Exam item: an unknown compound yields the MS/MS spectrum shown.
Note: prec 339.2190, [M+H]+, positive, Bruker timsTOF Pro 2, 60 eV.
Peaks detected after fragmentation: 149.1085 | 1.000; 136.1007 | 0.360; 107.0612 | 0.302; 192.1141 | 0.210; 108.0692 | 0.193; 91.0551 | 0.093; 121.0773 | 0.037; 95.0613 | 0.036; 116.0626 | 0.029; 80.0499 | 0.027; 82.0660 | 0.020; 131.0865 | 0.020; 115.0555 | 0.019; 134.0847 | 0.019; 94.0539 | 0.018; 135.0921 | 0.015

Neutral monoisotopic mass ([M+H]+): 339.2190 - 1.0073 = 338.2117 Da
Mass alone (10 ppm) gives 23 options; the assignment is C20H26N4O, error +3.1 ppm, RDBE 10.
Major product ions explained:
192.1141 C10H14N3O+, loss of C10H13N
149.1085 C9H13N2+, loss of C11H14N2O
136.1007 C8H12N2+, loss of C12H15N2O
108.0692 C6H8N2+, loss of C14H19N2O
107.0612 C6H7N2+, loss of C14H20N2O
Cleavage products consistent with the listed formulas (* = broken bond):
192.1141 *C(=O)NCCc1cn2c(n1)CCCC2
149.1085 *CCc1cn2c(n1)CCCC2
136.1007 *Cc1cn2c(n1)CCCC2
Candidate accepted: O=C(NCCc1cn2c(n1)CCCC2)NCC1CC1c1ccccc1, C20H26N4O.
